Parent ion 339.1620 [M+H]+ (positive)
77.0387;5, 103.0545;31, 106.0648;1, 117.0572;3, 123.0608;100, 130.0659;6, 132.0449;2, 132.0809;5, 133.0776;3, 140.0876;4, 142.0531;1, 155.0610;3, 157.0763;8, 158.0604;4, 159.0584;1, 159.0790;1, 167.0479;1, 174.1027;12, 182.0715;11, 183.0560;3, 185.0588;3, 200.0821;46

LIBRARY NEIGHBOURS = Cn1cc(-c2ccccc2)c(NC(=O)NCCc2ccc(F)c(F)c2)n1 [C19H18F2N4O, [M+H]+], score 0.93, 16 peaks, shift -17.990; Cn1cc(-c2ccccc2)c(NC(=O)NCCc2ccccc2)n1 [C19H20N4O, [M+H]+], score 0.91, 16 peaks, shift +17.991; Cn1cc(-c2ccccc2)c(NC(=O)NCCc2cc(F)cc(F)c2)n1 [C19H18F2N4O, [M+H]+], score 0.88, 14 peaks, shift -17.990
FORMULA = C19H19FN4O
DIAGNOSTIC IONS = 77.0387 = phenyl
GROUPS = urea, benzene ring, pyrazole, aryl fluoride
SMILES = c1ccccc1-c1cn(C)nc1NC(=O)NCCc1cccc(F)c1
INSTRUMENT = Bruker timsTOF Pro 2
COLLISION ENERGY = 40 eV
CCS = 178.6
